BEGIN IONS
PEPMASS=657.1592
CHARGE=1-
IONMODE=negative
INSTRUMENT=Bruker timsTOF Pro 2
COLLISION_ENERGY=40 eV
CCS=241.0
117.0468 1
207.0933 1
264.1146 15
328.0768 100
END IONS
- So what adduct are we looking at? [2M-H]-
- What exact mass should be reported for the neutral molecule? 329.0834
- Molecular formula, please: C16H15N3O3S
- Connectivity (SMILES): CNC(=O)c1cccc(CNS(=O)(=O)c2ccc(C#N)cc2)c1
